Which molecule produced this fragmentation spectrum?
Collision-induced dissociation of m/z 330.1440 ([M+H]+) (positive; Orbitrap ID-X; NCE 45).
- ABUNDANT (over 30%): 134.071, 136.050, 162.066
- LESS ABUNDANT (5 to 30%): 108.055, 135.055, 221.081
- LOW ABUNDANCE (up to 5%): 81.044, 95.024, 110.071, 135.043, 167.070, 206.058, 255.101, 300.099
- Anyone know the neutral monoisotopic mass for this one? 329.1376
- Elemental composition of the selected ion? C17H20N3O4+
- Molecular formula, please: C17H19N3O4
- Proposed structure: COc1cc(C2CC(=O)c3cnc(N)nc3C2)cc(OC)c1OC
